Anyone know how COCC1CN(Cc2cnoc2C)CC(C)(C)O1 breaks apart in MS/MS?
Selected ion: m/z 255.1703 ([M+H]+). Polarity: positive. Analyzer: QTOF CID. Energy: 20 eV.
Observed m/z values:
{"mzs": [84.0816,86.0971,88.0764,96.0450,128.1076,138.0917,158.1181,159.1256,160.1336,181.1338,255.1708], "intensities": [7,8,3,52,5,2,12,15,100,2,57], "annotation": ["C5H10N+","C5H12N+","C4H10NO+","C5H6NO+","C7H14NO+","C8H12NO+","C8H16NO2+","C8H17NO2+","C8H18NO2+","C10H17N2O+","C13H23N2O3+"]}
